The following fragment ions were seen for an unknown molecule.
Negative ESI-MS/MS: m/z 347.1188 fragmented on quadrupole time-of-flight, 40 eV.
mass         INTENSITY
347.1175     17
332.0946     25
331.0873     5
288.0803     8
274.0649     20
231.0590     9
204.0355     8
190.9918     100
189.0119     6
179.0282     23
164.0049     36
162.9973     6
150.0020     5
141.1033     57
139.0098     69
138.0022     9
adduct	[M-H]-
precursor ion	C16H19N4O3S-
neutral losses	CH3 (a methyl radical) to 332.0946
formula	C16H20N4O3S
rdbe	9
smiles	COc1cccc2sc(NC(=O)N3CCC(CC(N)=O)CC3)nc12
